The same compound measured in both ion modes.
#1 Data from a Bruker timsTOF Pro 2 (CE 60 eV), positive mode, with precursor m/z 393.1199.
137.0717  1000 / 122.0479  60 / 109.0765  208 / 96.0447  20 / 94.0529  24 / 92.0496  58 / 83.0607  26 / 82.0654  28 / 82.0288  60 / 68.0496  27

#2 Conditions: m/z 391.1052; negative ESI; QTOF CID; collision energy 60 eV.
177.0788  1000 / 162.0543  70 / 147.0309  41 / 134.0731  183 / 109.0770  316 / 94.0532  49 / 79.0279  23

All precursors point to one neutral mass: 392.1126 from 393.1199 as [M+H]+; 392.1125 from 391.1052 as [M-H]-.
Determine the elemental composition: C18H18F2N4O2S
Assign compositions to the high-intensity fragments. from the [M-H]- precursor, 109.0770 C6H9N2-, 94.0532 C5H6N2-
Report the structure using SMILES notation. CCc1nn(C)cc1C(=O)Nc1nc(-c2ccc(OC(F)F)cc2)c(C)s1
